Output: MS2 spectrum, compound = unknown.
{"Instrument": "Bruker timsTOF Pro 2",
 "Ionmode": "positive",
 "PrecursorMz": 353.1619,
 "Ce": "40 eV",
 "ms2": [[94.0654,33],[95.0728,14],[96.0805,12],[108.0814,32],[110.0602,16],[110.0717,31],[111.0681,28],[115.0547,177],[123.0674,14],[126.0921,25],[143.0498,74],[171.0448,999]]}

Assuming [M+H]+, what neutral mass results? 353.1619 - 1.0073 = 352.1546 Da.
Entry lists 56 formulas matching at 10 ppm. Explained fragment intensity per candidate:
C16H21FN4O4 -0.2 ppm, 100%
C12H20N10OS +1.1 ppm, 100%
C17H25N2O4P -1.6 ppm, 100%
C19H20N4O3 +3.1 ppm, 100%
C14H21ClN8O +5.5 ppm, 100%
Fragment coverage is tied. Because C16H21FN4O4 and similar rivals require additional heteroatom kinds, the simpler C19H20N4O3 is chosen (+3.1 ppm; RDBE 12).
The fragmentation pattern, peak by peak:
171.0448 C11H7O2+, loss of C8H14N4O
143.0498 C10H7O+, loss of C9H14N4O2
115.0547 C9H7+, loss of C10H14N4O3
110.0717 C5H8N3+, loss of C14H13NO3
94.0654 C6H8N+, loss of C13H13N3O3
Here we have 4-[(3S,4S)-4-methoxy-1-(3-phenylfuran-2-carbonyl)pyrrolidin-3-yl]-1-methyl-1H-1,2,3-triazole, C19H20N4O3, whose SMILES is COC1CN(C(=O)c2occc2-c2ccccc2)CC1c1cn(C)nn1.
